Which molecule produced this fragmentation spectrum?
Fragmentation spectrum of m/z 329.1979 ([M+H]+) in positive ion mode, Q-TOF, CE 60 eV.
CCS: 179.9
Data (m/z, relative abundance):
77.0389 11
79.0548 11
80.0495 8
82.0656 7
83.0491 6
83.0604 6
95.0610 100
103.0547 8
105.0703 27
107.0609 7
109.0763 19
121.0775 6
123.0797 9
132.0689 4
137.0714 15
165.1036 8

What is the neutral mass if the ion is [M+H]+? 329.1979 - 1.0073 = 328.1906 Da.
Mass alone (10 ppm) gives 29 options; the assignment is C18H24N4O2, error +2.1 ppm, RDBE 9.
Given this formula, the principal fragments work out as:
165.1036 C9H13N2O+, loss of C9H12N2O
137.0714 C7H9N2O+, loss of C11H16N2O
109.0763 C6H9N2+, loss of C12H16N2O2
105.0703 C8H9+, loss of C10H16N4O2
103.0547 C8H7+, loss of C10H18N4O2
95.0610 C5H7N2+, loss of C13H18N2O2
80.0495 C5H6N+, loss of C13H19N3O2
79.0548 C6H7+, loss of C12H18N4O2
77.0389 C6H5+, loss of C12H20N4O2; phenyl
The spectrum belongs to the C18H24N4O2 compound CC(NC(=O)NC1CCCOC1c1cnn(C)c1)c1ccccc1.
